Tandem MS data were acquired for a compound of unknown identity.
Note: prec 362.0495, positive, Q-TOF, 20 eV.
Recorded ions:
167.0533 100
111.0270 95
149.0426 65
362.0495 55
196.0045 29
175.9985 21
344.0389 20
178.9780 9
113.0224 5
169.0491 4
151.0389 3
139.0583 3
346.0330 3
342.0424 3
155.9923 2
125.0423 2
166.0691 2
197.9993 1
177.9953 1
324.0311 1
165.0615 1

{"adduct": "[M+H]+", "neutral_mass": "361.0418", "precursor_ion": "C15H15F3NO2S2+", "fragments": "344.0389 C15H13F3NOS2+, 196.0045 C6H5F3NOS+, 178.9780 C6H2F3OS+", "neutral_losses": "H2O (water) to 344.0389", "formula": "C15H14F3NO2S2", "rdbe": "8", "groups": "amide; thiophene; trifluoromethyl", "smiles": "CC1(CNC(=O)c2ccsc2C(F)(F)F)OCCc2sccc21"}
